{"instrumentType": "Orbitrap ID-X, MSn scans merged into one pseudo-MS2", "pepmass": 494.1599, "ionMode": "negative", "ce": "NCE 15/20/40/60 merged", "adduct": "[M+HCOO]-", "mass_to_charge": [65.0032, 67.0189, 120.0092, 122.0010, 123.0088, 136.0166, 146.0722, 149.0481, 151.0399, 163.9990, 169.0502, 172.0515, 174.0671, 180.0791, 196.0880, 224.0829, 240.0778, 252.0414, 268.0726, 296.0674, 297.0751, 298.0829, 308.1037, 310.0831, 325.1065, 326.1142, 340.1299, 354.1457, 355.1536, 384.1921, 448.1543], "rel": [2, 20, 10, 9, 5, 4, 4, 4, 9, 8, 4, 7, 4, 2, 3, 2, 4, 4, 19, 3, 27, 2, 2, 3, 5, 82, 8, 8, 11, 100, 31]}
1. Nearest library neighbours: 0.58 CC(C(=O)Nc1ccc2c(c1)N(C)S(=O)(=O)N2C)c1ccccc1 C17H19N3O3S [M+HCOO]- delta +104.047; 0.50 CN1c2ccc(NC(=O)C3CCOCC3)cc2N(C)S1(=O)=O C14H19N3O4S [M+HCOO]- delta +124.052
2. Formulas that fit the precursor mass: C15H26ClFN9O2P (-0.6 ppm), C21H27N3O6S (-0.8 ppm), C14H27N9O4S2 (-2.3 ppm); 101 CHNOPSFCl formulas within 5 ppm
3. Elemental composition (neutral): C21H27N3O6S
4. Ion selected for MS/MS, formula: C22H28N3O8S-
5. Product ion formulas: 448.1543 C21H26N3O6S-, 384.1921 C21H26N3O4-, 354.1457 C19H20N3O4-, 174.0671 C9H8N3O-, 146.0722 C8H8N3-
6. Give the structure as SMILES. CCOc1cc(C(=O)Nc2ccc3c(c2)N(C)S(=O)(=O)N3C)cc(OCC)c1OCC
